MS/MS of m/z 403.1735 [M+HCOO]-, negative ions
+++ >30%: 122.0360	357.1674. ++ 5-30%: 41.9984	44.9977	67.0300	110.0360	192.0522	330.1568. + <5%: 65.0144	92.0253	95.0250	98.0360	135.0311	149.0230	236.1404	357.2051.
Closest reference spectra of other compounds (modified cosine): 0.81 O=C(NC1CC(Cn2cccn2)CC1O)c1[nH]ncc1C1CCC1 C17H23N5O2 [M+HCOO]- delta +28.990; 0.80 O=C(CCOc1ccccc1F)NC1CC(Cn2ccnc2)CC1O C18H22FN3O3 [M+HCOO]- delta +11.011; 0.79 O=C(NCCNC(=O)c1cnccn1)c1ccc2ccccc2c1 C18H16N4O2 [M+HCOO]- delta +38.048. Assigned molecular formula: C17H22N6O3. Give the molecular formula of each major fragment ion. 357.1674 C17H21N6O3-, 330.1568 C16H20N5O3-, 192.0522 C7H6N5O2-, 67.0300 C3H3N2-, 41.9984 CNO-. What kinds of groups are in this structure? amide, lactam, pyrazole. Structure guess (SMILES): O=C(Cn1ncn2nccc2c1=O)NC1CC(=O)N(C2CCCCC2)C1. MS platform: Orbitrap ID-X, MSn scans merged into one pseudo-MS2. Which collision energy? stepped or merged NCE 15/20/40/60.
